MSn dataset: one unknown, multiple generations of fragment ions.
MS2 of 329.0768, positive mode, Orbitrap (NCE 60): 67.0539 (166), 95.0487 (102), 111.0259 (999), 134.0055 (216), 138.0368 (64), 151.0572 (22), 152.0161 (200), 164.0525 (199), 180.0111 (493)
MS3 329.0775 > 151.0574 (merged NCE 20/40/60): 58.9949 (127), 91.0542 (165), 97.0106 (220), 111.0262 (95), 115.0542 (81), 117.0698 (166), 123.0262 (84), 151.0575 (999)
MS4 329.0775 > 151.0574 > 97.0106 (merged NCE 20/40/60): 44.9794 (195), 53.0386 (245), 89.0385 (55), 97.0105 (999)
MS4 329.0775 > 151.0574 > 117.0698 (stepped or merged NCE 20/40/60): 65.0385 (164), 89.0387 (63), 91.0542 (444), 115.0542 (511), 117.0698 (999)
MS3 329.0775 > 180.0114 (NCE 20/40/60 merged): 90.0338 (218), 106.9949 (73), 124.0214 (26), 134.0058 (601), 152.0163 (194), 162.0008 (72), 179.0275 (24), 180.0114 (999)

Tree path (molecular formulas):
C17H17N2OS2+ -(C8H6N2OS)-> C9H11S+ -(C4H6)-> C5H5S+
C17H17N2OS2+ -(C8H6N2OS)-> C9H11S+ -(H2S)-> C9H9+
1. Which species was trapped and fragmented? [M+H]+
2. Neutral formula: C17H16N2OS2
3. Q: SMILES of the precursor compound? c1ccc(CCN(C(=O)c2nc3ccccc3s2)C2CC2)s1
